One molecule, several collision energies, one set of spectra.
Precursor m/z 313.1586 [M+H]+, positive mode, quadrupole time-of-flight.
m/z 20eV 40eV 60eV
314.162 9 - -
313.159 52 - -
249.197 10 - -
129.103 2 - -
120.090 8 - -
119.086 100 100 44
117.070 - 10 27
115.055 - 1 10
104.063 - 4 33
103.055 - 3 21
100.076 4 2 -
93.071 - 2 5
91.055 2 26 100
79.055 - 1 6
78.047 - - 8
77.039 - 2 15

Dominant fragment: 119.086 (C9H11+) at low energy, 91.055 (C7H7+) at high energy.
State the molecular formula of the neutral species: C15H24N2O3S
Any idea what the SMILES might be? S(=O)(=O)(Cc1ccc(CC)cc1)NCC1CN(C)CCO1
